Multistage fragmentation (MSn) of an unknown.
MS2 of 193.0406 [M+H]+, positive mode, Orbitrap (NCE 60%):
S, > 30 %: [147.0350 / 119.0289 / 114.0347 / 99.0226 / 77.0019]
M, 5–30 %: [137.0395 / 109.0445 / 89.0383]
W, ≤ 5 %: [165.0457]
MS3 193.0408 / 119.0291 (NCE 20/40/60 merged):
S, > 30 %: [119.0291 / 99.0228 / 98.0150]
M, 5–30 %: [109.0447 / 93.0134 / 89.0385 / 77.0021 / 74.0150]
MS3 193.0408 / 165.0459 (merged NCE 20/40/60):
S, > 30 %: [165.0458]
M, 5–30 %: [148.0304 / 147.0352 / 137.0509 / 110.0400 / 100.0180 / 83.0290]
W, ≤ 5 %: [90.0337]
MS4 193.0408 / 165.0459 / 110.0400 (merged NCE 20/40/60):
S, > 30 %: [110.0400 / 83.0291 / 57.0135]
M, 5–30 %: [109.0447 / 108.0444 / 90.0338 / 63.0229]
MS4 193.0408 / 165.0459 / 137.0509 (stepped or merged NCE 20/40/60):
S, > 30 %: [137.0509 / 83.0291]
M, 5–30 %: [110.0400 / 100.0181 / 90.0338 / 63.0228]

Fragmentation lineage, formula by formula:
C9H6FN2O2+, minus CO gives C8H6FN2O+, minus C2HNO gives C6H5FN+
C9H6FN2O2+, minus CO gives C8H6FN2O+, minus CO gives C7H6FN2+
1. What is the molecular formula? C9H5FN2O2
2. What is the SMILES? O=C(O)c1cc2ccc(F)cc2nn1
3. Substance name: 7-fluorocinnoline-3-carboxylic acid
